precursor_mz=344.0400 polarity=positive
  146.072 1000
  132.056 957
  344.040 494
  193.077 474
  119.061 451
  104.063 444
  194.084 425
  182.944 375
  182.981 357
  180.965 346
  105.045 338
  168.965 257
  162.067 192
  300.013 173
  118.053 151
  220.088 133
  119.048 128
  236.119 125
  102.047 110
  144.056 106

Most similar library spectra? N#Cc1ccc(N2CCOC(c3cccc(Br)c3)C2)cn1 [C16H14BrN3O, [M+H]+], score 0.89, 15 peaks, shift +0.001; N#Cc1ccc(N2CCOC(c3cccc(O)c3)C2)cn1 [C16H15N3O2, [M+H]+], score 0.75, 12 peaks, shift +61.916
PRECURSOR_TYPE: [M+H]+
What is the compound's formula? C16H14BrN3O
Product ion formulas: 182.944 C7H4BrO+, 146.072 C8H8N3+, 132.056 C7H6N3+, 119.061 C7H7N2+, 104.063 C8H8+
Structural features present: nitrile, benzene ring, pyridine, morpholine, aryl bromide
Which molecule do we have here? 5-[2-(2-bromophenyl)morpholin-4-yl]pyridine-2-carbonitrile
Structural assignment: N#Cc1ccc(N2CCOC(c3ccccc3Br)C2)cn1
Which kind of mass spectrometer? Bruker timsTOF Pro 2
Energy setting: 40 eV
Collision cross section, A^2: 175.7
